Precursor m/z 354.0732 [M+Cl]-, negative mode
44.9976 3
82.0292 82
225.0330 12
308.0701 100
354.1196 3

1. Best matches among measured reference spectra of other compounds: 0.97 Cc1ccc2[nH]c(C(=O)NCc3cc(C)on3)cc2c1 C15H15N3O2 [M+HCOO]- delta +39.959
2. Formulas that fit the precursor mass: C17H18FNO2S (-1.3 ppm), C11H17F4NO5 (-1.5 ppm), C9H17ClF3N5O2 (+4.7 ppm); 26 CHNOPSFCl formulas within 5 ppm
3. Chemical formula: C17H18FNO2S
4. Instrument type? Orbitrap ID-X
5. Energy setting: 20% (normalized)
